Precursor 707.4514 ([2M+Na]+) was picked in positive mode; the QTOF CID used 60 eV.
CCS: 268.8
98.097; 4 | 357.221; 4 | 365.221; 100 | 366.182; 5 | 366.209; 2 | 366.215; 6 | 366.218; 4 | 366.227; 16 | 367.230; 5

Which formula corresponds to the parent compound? C21H30N2O2
What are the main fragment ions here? 365.221 C21H30N2NaO2+; 98.097 C6H12N+
Any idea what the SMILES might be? CCC(C)NC(=O)c1cccc(CNC(=O)CC2CC3CCC2C3)c1
